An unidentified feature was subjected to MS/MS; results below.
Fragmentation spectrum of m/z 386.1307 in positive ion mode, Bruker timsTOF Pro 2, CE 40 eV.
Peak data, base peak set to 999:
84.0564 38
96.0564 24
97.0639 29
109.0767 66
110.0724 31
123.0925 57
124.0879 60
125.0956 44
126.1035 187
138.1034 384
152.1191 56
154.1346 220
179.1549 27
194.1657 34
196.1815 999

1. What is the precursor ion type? [M+H]+
2. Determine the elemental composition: C17H24ClN3O3S
3. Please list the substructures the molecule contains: phenol, aniline nitrogen, sulfonamide, benzene ring, pyrazole, aryl chloride
4. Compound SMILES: CC(C)CCn1ncc(NS(=O)(=O)c2cccc(Cl)c2O)c1C(C)C
